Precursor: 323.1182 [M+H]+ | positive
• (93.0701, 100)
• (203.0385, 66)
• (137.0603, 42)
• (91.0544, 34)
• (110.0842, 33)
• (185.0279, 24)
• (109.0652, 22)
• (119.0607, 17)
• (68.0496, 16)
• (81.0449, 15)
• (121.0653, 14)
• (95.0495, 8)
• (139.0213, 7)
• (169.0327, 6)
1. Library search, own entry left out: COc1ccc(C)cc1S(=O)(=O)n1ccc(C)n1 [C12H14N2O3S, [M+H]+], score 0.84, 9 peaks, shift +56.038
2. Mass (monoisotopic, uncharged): 322.1100
3. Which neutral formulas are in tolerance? C9H21F3N4OS2 (+0.1 ppm), C10H17F2N6O2P (-2.9 ppm), C14H18N4O3S (+3.0 ppm); 31 CHNOPSFCl formulas within 5 ppm
4. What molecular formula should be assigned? C14H18N4O3S
5. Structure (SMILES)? COc1ccc(C)cc1S(=O)(=O)N1CCC(n2ccnn2)C1
6. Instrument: Orbitrap ID-X
7. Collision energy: NCE 30%
